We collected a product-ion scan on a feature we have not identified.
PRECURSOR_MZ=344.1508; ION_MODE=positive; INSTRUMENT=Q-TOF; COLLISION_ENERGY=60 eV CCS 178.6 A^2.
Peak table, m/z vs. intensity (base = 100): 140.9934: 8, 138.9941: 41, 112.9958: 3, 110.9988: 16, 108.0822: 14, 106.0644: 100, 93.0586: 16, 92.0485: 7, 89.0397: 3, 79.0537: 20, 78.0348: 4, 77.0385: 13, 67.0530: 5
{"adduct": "[M+H]+", "neutral_mass": "343.1451", "precursor_ion": "C19H23ClN3O+", "formula": "C19H22ClN3O", "groups": "amide; tertiary amine; benzene ring; pyridine; aryl chloride", "name": "1-(2-chlorobenzoyl)-4-[(2-methylpyridin-3-yl)methyl]-1,4-diazepane", "smiles": "Cc1ncccc1CN1CCCN(C(=O)c2ccccc2Cl)CC1"}
